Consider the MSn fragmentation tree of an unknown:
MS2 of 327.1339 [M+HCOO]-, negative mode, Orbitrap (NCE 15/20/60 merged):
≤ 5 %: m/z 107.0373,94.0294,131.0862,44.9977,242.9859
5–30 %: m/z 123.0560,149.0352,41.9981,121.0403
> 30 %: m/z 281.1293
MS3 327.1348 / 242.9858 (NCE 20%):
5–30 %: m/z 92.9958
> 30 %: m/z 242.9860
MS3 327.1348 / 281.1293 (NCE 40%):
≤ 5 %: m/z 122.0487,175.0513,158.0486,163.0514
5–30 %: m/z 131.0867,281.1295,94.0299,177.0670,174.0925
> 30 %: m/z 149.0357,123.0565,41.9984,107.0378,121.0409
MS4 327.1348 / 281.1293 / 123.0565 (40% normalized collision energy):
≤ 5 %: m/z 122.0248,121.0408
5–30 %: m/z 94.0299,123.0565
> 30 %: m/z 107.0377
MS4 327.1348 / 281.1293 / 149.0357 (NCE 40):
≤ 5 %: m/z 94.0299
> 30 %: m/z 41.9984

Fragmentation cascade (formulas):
C18H19N2O4-, minus CH2O2 gives C17H17N2O2-, minus C11H10O gives C6H7N2O-
C18H19N2O4-, minus CH2O2 gives C17H17N2O2-, minus C10H12 gives C7H5N2O2-
Question: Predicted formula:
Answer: C17H18N2O2
Question: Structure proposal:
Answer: Oc1cncc(CNC(=O)C2CC2(C)c2ccccc2)c1
